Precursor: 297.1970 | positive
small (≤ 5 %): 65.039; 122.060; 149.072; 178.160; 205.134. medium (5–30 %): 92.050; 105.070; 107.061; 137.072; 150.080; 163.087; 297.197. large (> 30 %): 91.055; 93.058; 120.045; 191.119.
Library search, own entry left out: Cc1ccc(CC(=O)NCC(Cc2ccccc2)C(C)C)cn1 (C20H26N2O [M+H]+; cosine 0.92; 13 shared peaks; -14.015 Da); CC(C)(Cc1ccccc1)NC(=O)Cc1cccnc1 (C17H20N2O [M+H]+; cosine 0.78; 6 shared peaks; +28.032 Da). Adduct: [M+H]+. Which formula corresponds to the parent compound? C19H24N2O. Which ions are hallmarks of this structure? 91.055 = benzyl/tropylium. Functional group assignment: amide, benzene ring, pyridine. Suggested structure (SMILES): CC(C)C(CNC(=O)Cc1cccnc1)Cc1ccccc1. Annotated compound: N-(2-benzyl-3-methylbutyl)-2-(pyridin-3-yl)acetamide. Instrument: Bruker timsTOF Pro 2. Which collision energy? 40 eV. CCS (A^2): 177.7.
